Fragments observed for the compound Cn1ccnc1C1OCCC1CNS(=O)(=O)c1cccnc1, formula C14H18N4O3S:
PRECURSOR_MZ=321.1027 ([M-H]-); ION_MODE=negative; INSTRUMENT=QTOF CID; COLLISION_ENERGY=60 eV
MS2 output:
[63.963,8] O2S-
[78.035,32] C5H4N-
[93.046,100] C5H5N2-
[94.033,10] C2H8NOS-
[117.044,10] C7H5N2-
[125.046,8]
[157.008,27] C5H5N2O2S-
CCS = 174.0
